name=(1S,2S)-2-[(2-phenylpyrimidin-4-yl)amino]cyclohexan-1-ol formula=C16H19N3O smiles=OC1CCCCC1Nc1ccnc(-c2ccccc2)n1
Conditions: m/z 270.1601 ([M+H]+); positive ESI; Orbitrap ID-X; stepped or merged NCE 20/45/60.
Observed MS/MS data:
42.0339 4
69.0447 23
79.0542 8
81.0698 14
104.0495 12
155.0603 12
172.0870 71
184.0869 3
252.1497 20
270.1604 100
